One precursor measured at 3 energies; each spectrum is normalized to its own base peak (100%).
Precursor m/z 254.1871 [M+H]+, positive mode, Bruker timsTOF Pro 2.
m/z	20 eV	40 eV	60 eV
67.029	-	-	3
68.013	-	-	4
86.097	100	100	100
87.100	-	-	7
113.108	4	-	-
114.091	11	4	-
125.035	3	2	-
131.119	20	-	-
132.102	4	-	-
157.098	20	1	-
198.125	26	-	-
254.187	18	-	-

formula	C13H23N3O2
smiles	CC(C)(C)c1cc(NC(=O)CN(CC)CC)on1
name	N-(3-tert-butyl-1,2-oxazol-5-yl)-2-(diethylamino)acetamide
